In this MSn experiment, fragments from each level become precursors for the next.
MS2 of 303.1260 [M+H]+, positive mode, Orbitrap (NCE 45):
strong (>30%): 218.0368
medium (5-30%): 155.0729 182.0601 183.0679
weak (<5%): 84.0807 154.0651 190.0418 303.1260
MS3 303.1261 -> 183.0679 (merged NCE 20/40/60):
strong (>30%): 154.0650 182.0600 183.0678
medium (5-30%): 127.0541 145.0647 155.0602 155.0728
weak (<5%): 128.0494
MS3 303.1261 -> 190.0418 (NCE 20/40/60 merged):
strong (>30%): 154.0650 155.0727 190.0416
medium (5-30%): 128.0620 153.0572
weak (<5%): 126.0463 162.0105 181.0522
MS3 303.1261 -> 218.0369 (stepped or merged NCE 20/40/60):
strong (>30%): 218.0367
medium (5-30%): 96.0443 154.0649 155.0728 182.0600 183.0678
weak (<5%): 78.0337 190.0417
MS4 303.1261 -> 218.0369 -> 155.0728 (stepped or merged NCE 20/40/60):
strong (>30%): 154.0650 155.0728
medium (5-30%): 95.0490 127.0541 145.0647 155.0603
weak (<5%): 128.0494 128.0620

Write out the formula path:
C17H20ClN2O+ -(C6H11NO)-> C11H9ClN+
C17H20ClN2O+ -(C5H11N)-> C12H9ClNO+ -(CClO)-> C11H9N+
Formula	C17H19ClN2O
Smiles	Clc1ccccc1Oc1ncccc1CN1CCCCC1
